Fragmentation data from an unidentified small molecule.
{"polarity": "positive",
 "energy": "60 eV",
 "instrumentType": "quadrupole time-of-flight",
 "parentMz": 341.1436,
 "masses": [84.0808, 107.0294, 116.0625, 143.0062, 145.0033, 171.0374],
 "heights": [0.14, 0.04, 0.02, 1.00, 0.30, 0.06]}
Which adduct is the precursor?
[M+H]+
Neutral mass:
340.1354
Calculated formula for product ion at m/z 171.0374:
C9H9ClF+
Diagnostic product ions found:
84.0808 = tetrahydropyridinium (piperidine type)
Which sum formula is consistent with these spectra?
C17H22ClFN2O2
Proposed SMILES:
CC(=O)NC1CCCN(C(=O)C(C)(C)c2ccc(Cl)cc2F)C1
Annotated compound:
N-{1-[2-(4-chloro-2-fluorophenyl)-2-methylpropanoyl]piperidin-3-yl}acetamide
